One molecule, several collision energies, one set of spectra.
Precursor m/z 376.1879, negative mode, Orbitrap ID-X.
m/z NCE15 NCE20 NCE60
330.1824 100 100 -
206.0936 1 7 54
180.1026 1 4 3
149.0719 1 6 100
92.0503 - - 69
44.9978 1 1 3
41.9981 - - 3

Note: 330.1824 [C18H24N3O3-] is the top peak at low CE, replaced by 149.0719 [C8H9N2O-] once the energy is high.
In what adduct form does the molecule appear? [M+HCOO]-. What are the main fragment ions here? 330.1824 C18H24N3O3-, 206.0936 C10H12N3O2-, 149.0719 C8H9N2O-, 92.0503 C6H6N-. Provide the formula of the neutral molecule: C18H25N3O3. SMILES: CNC(=O)c1ccc(NC(=O)CNC(=O)CCC2CCCC2)cc1.
